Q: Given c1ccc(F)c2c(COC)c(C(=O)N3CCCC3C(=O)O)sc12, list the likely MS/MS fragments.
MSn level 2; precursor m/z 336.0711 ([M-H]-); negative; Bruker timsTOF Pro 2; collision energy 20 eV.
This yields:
- abundant (> 30 %): 195.028, 240.049, 260.055, 277.058, 336.070
- less abundant (5–30 %): 218.008, 258.039, 292.081
